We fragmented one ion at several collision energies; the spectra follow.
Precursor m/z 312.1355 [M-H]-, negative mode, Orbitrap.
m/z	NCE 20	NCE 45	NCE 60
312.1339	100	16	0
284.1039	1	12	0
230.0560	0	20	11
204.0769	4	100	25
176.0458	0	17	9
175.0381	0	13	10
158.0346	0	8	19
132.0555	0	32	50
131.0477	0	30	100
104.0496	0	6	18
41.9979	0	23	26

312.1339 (C17H18N3O3-) is most intense at low collision energy but is overtaken by 131.0477 (C7H5N3-) at high collision energy.
Fragment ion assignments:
284.1039 C15H14N3O3-; 230.0560 C11H8N3O3-; 204.0769 C10H10N3O2-; 176.0458 C8H6N3O2-; 175.0381 C8H5N3O2-; 158.0346 C8H4N3O-; 132.0555 C7H6N3-; 131.0477 C7H5N3-
What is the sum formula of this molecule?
C17H19N3O3
Annotated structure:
CCOC(=O)c1cnn2ccc(NC(=O)C3CC=CCC3)cc12
